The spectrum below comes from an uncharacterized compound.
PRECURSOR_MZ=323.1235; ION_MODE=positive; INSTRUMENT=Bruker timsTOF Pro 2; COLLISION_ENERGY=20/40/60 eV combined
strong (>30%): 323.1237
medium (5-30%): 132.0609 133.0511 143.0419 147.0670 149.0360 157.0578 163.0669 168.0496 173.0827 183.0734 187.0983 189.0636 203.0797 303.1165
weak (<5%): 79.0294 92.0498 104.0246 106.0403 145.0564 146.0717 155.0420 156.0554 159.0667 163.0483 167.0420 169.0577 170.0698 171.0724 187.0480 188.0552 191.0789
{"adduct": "[M+H]+", "precursor_ion": "C14H14F3N6+", "fragments": "203.0797 C9H10F3N2+, 183.0734 C9H9F2N2+, 157.0578 C7H7F2N2+", "formula": "C14H13F3N6", "rdbe": "10", "smiles": "N#Cc1nccnc1N1CCCC(c2ncc(C(F)(F)F)[nH]2)C1"}
